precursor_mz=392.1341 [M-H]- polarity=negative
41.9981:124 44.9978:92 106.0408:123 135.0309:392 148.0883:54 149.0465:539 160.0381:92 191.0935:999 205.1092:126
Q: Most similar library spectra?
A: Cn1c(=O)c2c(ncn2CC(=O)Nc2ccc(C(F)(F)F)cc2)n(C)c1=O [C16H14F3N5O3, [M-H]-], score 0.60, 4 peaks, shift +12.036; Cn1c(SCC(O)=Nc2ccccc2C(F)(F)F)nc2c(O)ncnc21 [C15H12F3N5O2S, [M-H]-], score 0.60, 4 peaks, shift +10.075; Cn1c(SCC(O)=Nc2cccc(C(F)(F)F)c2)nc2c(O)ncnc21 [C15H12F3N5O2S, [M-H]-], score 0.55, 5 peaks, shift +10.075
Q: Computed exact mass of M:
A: 393.1413
Q: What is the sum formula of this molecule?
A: C18H18F3N5O2
Q: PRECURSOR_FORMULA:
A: C18H17F3N5O2-
Q: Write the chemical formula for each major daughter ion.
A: 205.1092 C10H13N4O-; 191.0935 C9H11N4O-; 149.0465 C6H5N4O-; 135.0309 C5H3N4O-; 41.9981 CNO-
Q: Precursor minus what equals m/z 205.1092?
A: C8H4F3NO
Q: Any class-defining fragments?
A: 41.9981 = cyanate
Q: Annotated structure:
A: CC(C)(C)n1ncc2c(=O)n(CC(=O)Nc3ccccc3C(F)(F)F)cnc21
Q: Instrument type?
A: Orbitrap ID-X
Q: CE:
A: 60% (normalized)
